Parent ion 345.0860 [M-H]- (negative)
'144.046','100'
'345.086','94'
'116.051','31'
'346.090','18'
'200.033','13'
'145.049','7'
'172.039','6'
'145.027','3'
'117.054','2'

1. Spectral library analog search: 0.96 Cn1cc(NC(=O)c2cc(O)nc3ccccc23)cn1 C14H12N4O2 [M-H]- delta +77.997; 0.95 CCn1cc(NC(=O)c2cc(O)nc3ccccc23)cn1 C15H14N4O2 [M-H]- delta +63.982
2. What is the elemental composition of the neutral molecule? C18H13F3N2O2
3. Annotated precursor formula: C18H12F3N2O2-
4. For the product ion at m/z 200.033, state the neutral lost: C9H7NO
5. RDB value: 12
6. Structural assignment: O=C(NCc1cccc(C(F)(F)F)c1)c1cc(=O)[nH]c2ccccc12
7. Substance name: 2-oxo-N-{[3-(trifluoromethyl)phenyl]methyl}-1,2-dihydroquinoline-4-carboxamide
8. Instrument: Bruker timsTOF Pro 2
9. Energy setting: stepped 20/40/60 eV
10. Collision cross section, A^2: 179.6
